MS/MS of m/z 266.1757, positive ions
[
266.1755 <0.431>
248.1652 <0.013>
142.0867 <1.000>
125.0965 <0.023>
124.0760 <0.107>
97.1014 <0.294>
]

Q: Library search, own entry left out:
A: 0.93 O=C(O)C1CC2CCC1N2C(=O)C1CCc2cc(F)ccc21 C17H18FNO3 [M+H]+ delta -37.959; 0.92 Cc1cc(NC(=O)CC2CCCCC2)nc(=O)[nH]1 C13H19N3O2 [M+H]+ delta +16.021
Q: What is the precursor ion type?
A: [M+H]+
Q: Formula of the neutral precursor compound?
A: C15H23NO3
Q: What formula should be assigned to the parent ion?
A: C15H24NO3+
Q: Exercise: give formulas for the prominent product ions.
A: 142.0867 C7H12NO2+; 124.0760 C7H10NO+; 97.1014 C7H13+
Q: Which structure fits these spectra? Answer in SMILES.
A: O=C(O)C1CC2CCC1N2C(=O)C1CCCCCC1
Q: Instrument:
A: Bruker timsTOF Pro 2
Q: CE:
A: 20 eV
Q: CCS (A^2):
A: 160.3
